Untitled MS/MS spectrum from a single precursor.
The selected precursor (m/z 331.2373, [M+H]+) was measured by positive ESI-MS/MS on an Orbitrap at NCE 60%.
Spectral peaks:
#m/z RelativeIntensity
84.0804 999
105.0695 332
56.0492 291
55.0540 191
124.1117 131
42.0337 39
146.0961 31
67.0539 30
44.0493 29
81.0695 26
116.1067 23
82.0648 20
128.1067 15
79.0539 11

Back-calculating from [M+H]+, 331.2373 - 1.0073 yields a neutral mass of 330.2300 Da.
Mass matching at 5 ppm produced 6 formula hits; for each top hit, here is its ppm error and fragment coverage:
C15H31ClN6 +0.5 ppm, 81%
C10H28F2N8O2 -0.9 ppm, 2%
C20H30N2O2 -2.1 ppm, 100%
C13H27FN8O +2.5 ppm, 99%
C13H30N8S -4.2 ppm, 97%
Candidate C20H30N2O2 preferred (-2.1 ppm, RDBE 7); candidates such as C13H27FN8O achieve the same coverage only with more heteroatom kinds.
Subformula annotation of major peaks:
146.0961 C10H12N+, loss of C10H19NO2
124.1117 C8H14N+, loss of C12H17NO2
105.0695 C8H9+, loss of C12H22N2O2
84.0804 C5H10N+, loss of C15H21NO2; tetrahydropyridinium (piperidine type)
67.0539 C5H7+, loss of C15H24N2O2
56.0492 C3H6N+, loss of C17H25NO2
55.0540 C4H7+, loss of C16H24N2O2
42.0337 C2H4N+, loss of C18H27NO2
Spectrum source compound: COC1CCN(C2CCN(C(=O)Cc3cccc(C)c3)CC2)CC1, C20H30N2O2.
A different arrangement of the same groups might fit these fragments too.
